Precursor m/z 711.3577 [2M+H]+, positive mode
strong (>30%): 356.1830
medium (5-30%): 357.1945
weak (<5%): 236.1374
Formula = C17H21N7O2
Fragments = 356.1830 C17H22N7O2+
Instrument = Bruker timsTOF Pro 2
Collision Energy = 20 eV
Ccs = 260.3
